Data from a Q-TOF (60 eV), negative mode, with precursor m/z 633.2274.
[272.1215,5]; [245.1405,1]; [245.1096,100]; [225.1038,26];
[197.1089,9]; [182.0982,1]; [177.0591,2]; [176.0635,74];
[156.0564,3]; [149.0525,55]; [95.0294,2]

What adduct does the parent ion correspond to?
[2M-H]-
Mass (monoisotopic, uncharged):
317.1176
So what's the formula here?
C16H16FN3O3
Can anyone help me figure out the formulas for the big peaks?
176.0635 C9H7FN3-, 156.0564 C9H6N3-
What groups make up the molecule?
carboxylic acid, amide, benzene ring, pyrazole, aryl fluoride
Give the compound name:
1-{[1-(2-fluorophenyl)-1H-pyrazol-4-yl]carbamoyl}cyclopentane-1-carboxylic acid
Proposed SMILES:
C1CCC(C(=O)O)(C(=O)Nc2cnn(-c3ccccc3F)c2)C1
